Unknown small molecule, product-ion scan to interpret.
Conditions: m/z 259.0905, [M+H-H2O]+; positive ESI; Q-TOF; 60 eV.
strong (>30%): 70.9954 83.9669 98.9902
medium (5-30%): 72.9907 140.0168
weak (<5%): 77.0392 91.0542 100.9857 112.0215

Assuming [M+H-H2O]+, subtracting the adduct gives 259.0905 + 17.0033 = 276.0938 Da for the neutral.
35 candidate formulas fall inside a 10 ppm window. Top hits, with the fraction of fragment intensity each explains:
C6H18ClFN6OS +0.9 ppm, 93%
C14H16N2O2S +2.0 ppm, 96%
C11H17FN2O3S -2.2 ppm, 98%
Fragment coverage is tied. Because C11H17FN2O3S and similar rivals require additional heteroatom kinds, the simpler C14H16N2O2S is chosen (+2.0 ppm; RDBE 8).
Proposed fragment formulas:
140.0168 C6H6NOS+, loss of C8H9N
112.0215 C5H6NS+, loss of C9H9NO
98.9902 C4H3OS+, loss of C10H12N2
83.9669 C3OS+, loss of C11H15N2
70.9954 C3H3S+, loss of C11H12N2O
Fragments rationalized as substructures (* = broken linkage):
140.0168 *C(*)C(=O)N1CCSCC1
Solution: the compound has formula C14H16N2O2S and SMILES c1ccc(OC(C)C(=O)N2CCSCC2)cc1C#N.
